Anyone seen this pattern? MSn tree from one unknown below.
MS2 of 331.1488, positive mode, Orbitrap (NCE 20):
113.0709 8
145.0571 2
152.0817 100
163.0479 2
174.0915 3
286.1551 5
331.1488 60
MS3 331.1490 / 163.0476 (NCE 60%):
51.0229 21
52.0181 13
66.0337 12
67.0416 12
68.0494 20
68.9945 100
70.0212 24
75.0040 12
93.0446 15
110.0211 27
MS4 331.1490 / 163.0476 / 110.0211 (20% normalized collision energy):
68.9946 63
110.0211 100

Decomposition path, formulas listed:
C13H18F3N6O+, minus C7H12N4O gives C6H6F3N2+, minus C3H3N gives C3H3F3N+
Question: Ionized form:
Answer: [M+H]+
Question: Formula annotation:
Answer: C13H17F3N6O
Question: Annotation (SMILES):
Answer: CCc1nn(C)cc1NC(=O)NCc1cc(C(F)(F)F)nn1C
